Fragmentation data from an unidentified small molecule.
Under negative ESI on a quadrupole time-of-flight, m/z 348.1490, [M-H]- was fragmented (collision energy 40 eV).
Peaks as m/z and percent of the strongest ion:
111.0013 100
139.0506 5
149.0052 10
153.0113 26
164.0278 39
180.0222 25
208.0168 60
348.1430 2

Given [M-H]-, one obtains M = 348.1490 + 1.0073 = 349.1563 Da.
Formula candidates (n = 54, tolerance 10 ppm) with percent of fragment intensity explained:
C18H24ClN3O2 +1.6 ppm, 100%
C17H24N3O3P +2.1 ppm, 100%
C16H20FN5O3 +3.6 ppm, 100%
C14H22F3N5S +4.2 ppm, 100%
Both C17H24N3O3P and C18H24ClN3O2 rationalize the MS/MS pattern to the same extent, and the correct formula is C18H24ClN3O2 (+1.6 ppm, RDBE 8).
Here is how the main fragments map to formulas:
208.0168 C10H7ClNO2-, loss of C8H16N2
180.0222 C9H7ClNO-, loss of C9H16N2O
164.0278 C9H7ClN-, loss of C9H16N2O2
153.0113 C8H6ClO-, loss of C10H17N3O
149.0052 C8H4ClN-, loss of C10H19N2O2
139.0506 C6H7N2O2-, loss of C12H16ClN
111.0013 C6H4Cl-, loss of C12H19N3O2
Fragmentation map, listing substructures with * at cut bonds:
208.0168 *C(=O)C(C)NC(=O)c1ccc(Cl)cc1
180.0222 *C(C)NC(=O)c1ccc(Cl)cc1
111.0013 *c1ccc(Cl)cc1
Hence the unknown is CC(NC(=O)c1ccc(Cl)cc1)C(=O)N1CCN(C2CCC2)CC1, corresponding to C18H24ClN3O2.
